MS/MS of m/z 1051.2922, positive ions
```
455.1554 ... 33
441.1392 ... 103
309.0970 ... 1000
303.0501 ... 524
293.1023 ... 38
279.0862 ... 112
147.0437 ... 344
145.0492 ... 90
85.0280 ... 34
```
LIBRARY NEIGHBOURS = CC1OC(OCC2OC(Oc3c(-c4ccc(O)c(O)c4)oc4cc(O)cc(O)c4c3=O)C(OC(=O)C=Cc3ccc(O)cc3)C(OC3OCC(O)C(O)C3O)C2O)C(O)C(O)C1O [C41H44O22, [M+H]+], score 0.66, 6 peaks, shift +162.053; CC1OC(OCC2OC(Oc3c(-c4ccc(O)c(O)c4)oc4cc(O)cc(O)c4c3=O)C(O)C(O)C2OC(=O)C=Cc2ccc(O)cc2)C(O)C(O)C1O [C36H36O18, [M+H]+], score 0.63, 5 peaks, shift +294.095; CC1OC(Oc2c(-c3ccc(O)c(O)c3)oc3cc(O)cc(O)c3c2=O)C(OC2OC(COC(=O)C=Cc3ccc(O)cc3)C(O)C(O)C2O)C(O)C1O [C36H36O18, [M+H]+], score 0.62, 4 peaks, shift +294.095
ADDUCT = [M+H]+
FORMULA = C47H54O27
PRECURSOR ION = C47H55O27+
FRAGMENTS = 309.0970 C15H17O7+, 303.0501 C15H11O7+, 147.0437 C9H7O2+
DIAGNOSTIC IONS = 147.0437 = coumaroyl acylium
NAME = Camelliquercetiside A
SMILES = CC1OC(OCC2OC(Oc3c(-c4ccc(O)c(O)c4)oc4cc(O)cc(O)c4c3=O)C(OC(=O)C=Cc3ccc(O)cc3)C(OC3OCC(O)C(O)C3O)C2O)C(O)C(OC2OC(CO)C(O)C(O)C2O)C1O
REPORTED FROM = Camellia sinensis
INSTRUMENT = Orbitrap ID-X
COLLISION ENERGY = NCE 15
